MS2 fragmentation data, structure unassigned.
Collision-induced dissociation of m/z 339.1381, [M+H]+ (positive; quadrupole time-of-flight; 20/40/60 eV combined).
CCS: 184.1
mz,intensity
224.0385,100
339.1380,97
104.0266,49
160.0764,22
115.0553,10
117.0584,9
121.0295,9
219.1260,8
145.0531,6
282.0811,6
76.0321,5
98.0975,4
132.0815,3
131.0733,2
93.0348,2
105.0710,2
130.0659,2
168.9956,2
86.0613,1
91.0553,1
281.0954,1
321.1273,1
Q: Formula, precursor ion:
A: C16H23N2O4S+
Q: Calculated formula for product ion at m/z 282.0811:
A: C13H16NO4S+
Q: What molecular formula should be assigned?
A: C16H22N2O4S
Q: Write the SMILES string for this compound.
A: CC1CN(C(=O)c2ccc(S(=O)(=O)NC3CC3)cc2)CCCO1
